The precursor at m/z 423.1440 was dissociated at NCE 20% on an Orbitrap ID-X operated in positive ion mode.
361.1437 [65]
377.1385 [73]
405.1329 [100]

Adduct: [M+H-H2O]+
Neutral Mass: 440.1471
Formula: C24H24O8
Class: Phenylpropanoids and polyketides > Depsides and depsidones
Np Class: Polyketides > Aromatic polyketides
Name: Auranticin A
Smiles: CC=C(C)c1cc(OC)c(C)c2c1Oc1c(CO)c(O)cc(C(C)=CC(=O)O)c1C(=O)O2
